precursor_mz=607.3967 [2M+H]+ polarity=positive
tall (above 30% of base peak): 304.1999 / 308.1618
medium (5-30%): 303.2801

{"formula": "C17H25N3O2", "instrument": "Bruker timsTOF Pro 2", "collision_energy": "20/40/60 eV combined", "ccs": "240.3"}
